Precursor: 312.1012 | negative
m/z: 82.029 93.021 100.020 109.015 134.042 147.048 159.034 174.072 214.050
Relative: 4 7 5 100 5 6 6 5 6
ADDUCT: [M-H]-
FORMULA: C14H12FN7O
FRAGMENTS: 159.034 C9H4FN2-, 109.015 C3HN4O-, 93.021 C3HN4-
GROUPS: amide, benzene ring, aryl fluoride
SMILES: O=C(Nc1nnc[nH]1)c1nnn(-c2ccc(F)cc2)c1C1CC1
INSTRUMENT: Bruker timsTOF Pro 2
COLLISION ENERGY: 60 eV
CCS: 174.1
